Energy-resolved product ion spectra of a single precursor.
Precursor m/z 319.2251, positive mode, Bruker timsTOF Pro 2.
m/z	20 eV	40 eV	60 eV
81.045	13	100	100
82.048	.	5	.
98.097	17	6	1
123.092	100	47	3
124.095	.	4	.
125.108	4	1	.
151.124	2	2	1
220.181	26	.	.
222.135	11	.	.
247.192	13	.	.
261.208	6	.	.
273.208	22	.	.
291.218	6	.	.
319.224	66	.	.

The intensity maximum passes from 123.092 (C7H11N2+) at low energy to 81.045 (C4H5N2+) at high energy.
Question: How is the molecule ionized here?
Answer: [M+H]+
Question: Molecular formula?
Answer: C16H26N6O
Question: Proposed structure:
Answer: C1(NCc2ccn(C(C)C)n2)CCCCC1n1cc(CO)nn1
